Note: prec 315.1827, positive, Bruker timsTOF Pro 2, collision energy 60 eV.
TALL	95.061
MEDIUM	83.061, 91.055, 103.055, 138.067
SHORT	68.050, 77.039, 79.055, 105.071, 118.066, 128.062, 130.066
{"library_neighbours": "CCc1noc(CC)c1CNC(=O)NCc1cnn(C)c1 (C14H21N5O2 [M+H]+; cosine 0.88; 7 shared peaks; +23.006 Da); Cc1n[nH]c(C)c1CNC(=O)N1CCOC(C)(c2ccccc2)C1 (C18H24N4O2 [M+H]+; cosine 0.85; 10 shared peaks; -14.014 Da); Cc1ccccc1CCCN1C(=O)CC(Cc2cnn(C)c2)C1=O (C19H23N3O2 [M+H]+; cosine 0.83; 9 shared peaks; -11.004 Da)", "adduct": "[M+H]+", "formula": "C17H22N4O2", "precursor_ion": "C17H23N4O2+", "groups": "urea; benzene ring; morpholine; pyrazole", "smiles": "CC1CN(C(=O)NCc2cnn(C)c2)CC(c2ccccc2)O1"}
